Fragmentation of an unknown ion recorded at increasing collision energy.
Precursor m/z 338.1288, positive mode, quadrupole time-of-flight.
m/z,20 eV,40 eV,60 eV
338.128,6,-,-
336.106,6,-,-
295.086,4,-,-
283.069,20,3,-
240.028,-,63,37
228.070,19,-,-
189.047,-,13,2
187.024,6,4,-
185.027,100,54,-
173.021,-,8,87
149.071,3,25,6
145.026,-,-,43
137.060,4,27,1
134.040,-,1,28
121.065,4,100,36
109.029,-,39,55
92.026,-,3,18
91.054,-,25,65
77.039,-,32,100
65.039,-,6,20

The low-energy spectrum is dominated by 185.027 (C8H9O3S+), the high-energy spectrum by 77.039 (C6H5+).
Adduct	[M+H]+
Formula	C14H19N5O3S
Smiles	CCOc1ccc(S(=O)(=O)NC(C)c2nnnn2C2CC2)cc1
